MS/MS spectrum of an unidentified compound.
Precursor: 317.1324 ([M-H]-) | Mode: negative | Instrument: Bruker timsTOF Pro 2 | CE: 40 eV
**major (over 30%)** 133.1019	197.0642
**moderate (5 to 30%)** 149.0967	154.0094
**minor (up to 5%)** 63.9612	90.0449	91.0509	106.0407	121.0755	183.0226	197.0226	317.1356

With [M-H]- as the ion type, we get M = 317.1324 + 1.0073 = 318.1397.
Searched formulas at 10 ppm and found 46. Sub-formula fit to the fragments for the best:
C17H22N2O2S -1.6 ppm, 96%
C15H16F2N6 -2.4 ppm, 96%
C10H22N8S2 -3.8 ppm, 96%
C9H23FN4O5S +7.4 ppm, 96%
Tie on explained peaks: C17H22N2O2S vs C15H16F2N6. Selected C17H22N2O2S at -1.6 ppm, RDBE 8.
Assigned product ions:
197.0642 C10H13O2S-, loss of C7H8N2
154.0094 C7H6O2S-, loss of C10H15N2
133.1019 C10H13-, loss of C7H8N2O2S
Match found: C17H22N2O2S / Cc1ccnc(C)c1NS(=O)(=O)c1ccc(CC(C)C)cc1
